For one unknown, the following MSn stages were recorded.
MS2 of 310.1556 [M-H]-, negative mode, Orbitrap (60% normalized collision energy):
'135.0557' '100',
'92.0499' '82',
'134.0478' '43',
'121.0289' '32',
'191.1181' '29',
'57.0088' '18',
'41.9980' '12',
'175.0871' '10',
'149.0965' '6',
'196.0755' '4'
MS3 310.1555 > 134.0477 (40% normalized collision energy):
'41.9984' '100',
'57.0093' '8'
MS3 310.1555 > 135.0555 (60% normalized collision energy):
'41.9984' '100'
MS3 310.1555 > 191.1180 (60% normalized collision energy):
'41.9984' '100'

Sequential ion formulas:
C18H20N3O2- -(C11H14NO)-> C7H6N2O-
C18H20N3O2- -(C11H13NO)-> C7H7N2O-
C18H20N3O2- -(C7H5NO)-> C11H15N2O-
Best-fit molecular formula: C18H21N3O2. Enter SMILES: c1(C(=O)N(NC(=O)Nc2ccccc2)C(C)(C)C)ccccc1. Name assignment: 2-benzoyl-2-tert-butyl-N-phenylhydrazinecarboxamide.
